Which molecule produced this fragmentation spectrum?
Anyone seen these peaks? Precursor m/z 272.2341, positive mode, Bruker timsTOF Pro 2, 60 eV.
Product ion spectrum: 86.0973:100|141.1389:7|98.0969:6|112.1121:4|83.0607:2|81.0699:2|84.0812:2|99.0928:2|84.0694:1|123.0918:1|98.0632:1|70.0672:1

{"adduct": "[M+H]+", "formula": "C14H29N3O2", "name": "1-[4-(2-hydroxy-2-methylpropyl)piperazin-1-yl]-2-[methyl(propan-2-yl)amino]ethan-1-one", "smiles": "CC(C)N(C)CC(=O)N1CCN(CC(C)(C)O)CC1"}
